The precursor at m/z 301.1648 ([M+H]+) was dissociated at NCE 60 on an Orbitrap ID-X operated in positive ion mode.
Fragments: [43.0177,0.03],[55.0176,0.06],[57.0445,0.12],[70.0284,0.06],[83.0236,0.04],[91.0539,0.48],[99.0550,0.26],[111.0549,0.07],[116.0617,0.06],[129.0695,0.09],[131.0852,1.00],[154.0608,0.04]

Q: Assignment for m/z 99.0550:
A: C4H7N2O+
Q: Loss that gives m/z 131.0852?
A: C6H10N4O2
Q: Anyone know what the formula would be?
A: C16H20N4O2
Q: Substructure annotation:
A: urea; benzene ring
Q: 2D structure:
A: o1nc(C)nc1CCNC(=O)NC1CCCc2ccccc21
